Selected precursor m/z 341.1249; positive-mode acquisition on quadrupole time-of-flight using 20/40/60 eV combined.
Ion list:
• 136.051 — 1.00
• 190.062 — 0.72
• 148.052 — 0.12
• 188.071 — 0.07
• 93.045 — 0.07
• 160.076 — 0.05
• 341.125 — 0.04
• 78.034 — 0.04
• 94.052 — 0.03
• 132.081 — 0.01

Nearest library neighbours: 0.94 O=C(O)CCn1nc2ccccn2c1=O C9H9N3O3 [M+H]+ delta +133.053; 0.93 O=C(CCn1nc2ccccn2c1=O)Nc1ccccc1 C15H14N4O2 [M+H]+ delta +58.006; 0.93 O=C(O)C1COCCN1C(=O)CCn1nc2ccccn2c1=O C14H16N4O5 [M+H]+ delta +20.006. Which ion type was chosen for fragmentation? [M+H]+. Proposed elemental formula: C17H16N4O4. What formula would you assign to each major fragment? 190.062 C9H8N3O2+; 188.071 C11H10NO2+; 160.076 C10H10NO+; 148.052 C7H6N3O+; 136.051 C6H6N3O+. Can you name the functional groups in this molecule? carboxylic acid; amide; benzene ring; pyridine. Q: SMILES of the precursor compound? O=C(O)Cc1cccc(NC(=O)CCn2nc3ccccn3c2=O)c1. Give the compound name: 2-[3-(3-{3-oxo-2H,3H-[1,2,4]triazolo[4,3-a]pyridin-2-yl}propanamido)phenyl]acetic acid.
